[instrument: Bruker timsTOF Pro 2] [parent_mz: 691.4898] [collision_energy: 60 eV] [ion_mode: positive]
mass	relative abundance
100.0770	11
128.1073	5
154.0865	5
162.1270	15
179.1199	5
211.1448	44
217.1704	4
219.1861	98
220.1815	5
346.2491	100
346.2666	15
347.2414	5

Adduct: [2M+H]+. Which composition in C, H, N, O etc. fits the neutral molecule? C20H31N3O2. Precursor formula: C40H63N6O4+. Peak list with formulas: 346.2491 C20H32N3O2+, 219.1861 C14H23N2+, 211.1448 C11H19N2O2+, 179.1199 C10H15N2O+, 162.1270 C11H16N+, 154.0865 C8H12NO2+, 128.1073 C7H14NO+, 100.0770 C5H10NO+. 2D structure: COC1CNC(C(=O)N2CCCN(CCCc3ccccc3)CC2)C1.
